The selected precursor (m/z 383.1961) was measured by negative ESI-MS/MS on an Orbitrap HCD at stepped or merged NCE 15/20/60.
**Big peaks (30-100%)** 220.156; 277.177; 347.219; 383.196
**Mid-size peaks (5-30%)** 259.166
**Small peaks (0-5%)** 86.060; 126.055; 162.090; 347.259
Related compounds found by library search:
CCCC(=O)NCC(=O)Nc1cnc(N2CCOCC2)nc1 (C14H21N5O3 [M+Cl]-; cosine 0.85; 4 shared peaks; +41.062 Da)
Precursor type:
[M+Cl]-
Q: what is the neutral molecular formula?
C17H28N6O2
Annotate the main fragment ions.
347.219 C17H27N6O2-, 277.177 C13H21N6O-, 259.166 C13H19N6-, 220.156 C11H18N5-
Name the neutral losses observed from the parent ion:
ClH (hydrogen chloride) to 347.219
Annotated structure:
CCCC(=O)NCC(=O)Nc1c(C)nc(N2CCN(C)CC2)nc1C
